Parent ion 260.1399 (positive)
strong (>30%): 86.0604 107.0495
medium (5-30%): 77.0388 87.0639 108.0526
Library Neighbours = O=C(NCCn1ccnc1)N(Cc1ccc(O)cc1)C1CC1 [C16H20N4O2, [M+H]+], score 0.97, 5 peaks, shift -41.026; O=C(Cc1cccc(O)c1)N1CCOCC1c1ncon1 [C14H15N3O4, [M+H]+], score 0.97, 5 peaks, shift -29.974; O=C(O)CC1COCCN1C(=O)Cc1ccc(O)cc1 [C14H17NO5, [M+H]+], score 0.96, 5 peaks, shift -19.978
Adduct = [M+H]+
Neutral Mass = 259.1321
Formula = C14H17N3O2
Fragments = 107.0495 C7H7O+, 86.0604 C4H8NO+, 77.0388 C6H5+
Diagnostic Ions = 107.0495 = hydroxybenzyl, 77.0388 = phenyl
Smiles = O=C(CCCn1ccnc1)NCc1ccc(O)cc1
Instrument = Bruker timsTOF Pro 2
Collision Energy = 40 eV
Ccs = 155.2
